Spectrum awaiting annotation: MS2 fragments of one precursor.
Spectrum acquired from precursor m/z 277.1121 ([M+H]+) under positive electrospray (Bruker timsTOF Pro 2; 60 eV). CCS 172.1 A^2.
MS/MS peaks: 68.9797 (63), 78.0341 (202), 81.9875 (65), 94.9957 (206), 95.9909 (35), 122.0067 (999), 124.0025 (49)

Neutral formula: C13H16N4OS. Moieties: aniline nitrogen; nitrile; thiophene. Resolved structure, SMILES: n1nc(CC(C)(C)C)oc1NCc1cc(C#N)cs1.
